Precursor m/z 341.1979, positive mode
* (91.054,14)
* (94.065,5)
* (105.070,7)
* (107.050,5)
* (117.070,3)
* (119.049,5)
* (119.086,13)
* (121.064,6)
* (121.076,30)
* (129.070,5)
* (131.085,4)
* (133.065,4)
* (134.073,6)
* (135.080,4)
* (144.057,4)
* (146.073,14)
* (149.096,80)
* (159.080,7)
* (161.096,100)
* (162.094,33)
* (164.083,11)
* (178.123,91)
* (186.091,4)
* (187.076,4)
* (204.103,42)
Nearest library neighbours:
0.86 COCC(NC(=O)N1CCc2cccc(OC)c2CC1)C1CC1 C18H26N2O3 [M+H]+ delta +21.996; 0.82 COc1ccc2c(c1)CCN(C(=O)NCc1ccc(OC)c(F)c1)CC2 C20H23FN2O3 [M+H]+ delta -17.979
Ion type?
[M+H]+
Identify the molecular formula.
C19H24N4O2
Structure, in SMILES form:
COc1cccc2c1CCN(C(=O)NC1CCc3[nH]ncc3C1)CC2
Compound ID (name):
6-methoxy-N-(4,5,6,7-tetrahydro-1H-indazol-5-yl)-2,3,4,5-tetrahydro-1H-3-benzazepine-3-carboxamide
MS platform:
Bruker timsTOF Pro 2
Collision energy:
40 eV
CCS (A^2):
175.9
